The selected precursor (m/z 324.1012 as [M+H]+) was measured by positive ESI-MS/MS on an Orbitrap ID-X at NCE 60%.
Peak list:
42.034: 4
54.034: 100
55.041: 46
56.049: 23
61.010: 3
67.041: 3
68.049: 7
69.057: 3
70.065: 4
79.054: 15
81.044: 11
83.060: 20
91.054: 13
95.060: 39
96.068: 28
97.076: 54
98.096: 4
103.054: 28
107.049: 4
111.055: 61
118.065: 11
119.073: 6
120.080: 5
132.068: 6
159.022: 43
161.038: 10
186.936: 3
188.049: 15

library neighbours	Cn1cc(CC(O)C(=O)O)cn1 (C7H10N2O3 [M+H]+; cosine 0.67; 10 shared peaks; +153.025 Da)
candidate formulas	C14H17N3O4S (-0.2 ppm), C9H15ClF5N5 (+1.0 ppm), C12H19FNO6P (+1.6 ppm), C10H20ClF2NO6 (-2.5 ppm), C11H18FN3O5S (-3.7 ppm); 32 CHNOPSFCl formulas within 5 ppm
formula	C14H17N3O4S
rdbe	8
smiles	Cc1cnn(C)c1S(=O)(=O)NCC(C(=O)O)c1ccccc1
